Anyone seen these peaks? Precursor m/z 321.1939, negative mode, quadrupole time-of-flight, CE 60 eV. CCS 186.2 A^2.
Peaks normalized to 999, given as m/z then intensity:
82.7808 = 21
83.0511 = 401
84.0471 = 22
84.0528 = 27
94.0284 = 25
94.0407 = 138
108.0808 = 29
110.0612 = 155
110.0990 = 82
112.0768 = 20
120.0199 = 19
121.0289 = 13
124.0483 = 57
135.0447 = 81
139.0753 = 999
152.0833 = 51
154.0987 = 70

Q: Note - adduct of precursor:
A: [M-H]-
Q: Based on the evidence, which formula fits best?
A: C16H26N4O3
Q: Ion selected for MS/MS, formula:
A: C16H25N4O3-
Q: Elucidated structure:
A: COCCc1cc(NC(=O)N2CCOCC3(CCC3)C2)n(C)n1
Q: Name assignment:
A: N-[3-(2-methoxyethyl)-1-methyl-1H-pyrazol-5-yl]-6-oxa-9-azaspiro[3.6]decane-9-carboxamide
